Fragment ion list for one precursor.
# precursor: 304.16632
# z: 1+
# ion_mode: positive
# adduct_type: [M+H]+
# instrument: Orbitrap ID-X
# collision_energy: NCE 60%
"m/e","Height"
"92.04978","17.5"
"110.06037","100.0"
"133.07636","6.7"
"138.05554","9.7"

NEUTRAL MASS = 303.1583
PRECURSOR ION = C16H22N3O3+
FRAGMENTS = 138.05554 C7H8NO2+; 110.06037 C6H8NO+; 92.04978 C6H6N+
FORMULA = C16H21N3O3
RDBE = 8
GROUPS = amide; pyridine; pyrrolidine
SMILES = Cc1cccc(C(=O)N2C(C(=O)N(C)C)CC3OCCC32)n1
